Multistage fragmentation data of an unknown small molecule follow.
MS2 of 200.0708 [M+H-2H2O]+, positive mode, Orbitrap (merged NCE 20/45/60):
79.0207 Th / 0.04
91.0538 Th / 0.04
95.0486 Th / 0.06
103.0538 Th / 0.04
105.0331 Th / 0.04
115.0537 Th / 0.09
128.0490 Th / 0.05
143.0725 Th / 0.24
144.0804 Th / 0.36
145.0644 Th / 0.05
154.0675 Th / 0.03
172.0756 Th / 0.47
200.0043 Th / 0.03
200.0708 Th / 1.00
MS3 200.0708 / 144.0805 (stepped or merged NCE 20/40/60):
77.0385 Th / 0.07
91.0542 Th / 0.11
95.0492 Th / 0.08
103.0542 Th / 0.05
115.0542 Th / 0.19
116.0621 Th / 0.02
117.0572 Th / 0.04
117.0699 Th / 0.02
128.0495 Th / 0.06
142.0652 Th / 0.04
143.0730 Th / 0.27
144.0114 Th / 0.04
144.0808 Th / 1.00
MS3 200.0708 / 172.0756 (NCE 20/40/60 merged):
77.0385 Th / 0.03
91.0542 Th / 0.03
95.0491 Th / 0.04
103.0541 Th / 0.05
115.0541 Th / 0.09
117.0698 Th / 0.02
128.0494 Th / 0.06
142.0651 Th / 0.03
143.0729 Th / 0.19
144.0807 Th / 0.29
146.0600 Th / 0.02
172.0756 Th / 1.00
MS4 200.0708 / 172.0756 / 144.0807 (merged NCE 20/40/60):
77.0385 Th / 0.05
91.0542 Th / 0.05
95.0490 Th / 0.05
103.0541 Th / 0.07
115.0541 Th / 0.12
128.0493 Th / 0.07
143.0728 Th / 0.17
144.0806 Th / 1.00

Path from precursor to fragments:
C12H10NO2+, minus C2O2 gives C10H10N+
C12H10NO2+, minus CO gives C11H10NO+, minus CO gives C10H10N+
Formula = C12H13NO4
Smiles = COc1cccc(N2CC(C(=O)O)CC2=O)c1
